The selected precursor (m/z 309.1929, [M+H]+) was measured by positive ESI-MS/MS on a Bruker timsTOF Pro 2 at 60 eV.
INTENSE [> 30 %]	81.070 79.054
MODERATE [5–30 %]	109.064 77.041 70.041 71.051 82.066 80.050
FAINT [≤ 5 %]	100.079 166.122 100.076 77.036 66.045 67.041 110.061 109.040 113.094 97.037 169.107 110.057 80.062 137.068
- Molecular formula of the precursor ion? C15H25N4O3+
- Identify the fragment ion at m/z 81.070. C6H9+
- Which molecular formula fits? C15H24N4O3
- Index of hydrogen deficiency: 6
- Structure, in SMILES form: COC1(C(=O)N2CCC(O)(Cn3ccnn3)C2)CCCCC1
